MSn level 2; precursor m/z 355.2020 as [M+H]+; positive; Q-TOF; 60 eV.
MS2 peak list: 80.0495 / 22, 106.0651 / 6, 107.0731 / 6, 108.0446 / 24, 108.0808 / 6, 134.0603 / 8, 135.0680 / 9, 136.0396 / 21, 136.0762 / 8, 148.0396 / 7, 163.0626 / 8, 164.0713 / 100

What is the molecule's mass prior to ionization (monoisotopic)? 354.1943. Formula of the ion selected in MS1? C21H27N2O3+. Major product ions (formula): 164.0713 C9H10NO2+, 136.0396 C7H6NO2+, 135.0680 C8H9NO+, 108.0446 C6H6NO+, 80.0495 C5H6N+. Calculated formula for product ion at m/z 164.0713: C9H10NO2+. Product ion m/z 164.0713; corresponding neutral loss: C12H17NO. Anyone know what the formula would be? C21H26N2O3. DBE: 10. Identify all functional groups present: amide, phenol, aniline nitrogen, benzene ring, morpholine. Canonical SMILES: CCN(CC)c1ccc(C(=O)N2CCOC(c3ccccc3)C2)c(O)c1.
